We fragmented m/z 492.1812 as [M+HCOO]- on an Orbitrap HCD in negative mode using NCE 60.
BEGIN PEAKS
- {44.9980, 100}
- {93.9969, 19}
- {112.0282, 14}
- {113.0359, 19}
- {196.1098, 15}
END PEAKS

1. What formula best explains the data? C22H29N3O5S
2. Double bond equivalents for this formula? 10
3. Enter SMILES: N(C)C(=O)CN(CC1CCN(S(C)(=O)=O)C1)C(=O)c1ccc(-c2ccc(CC)cc2)o1
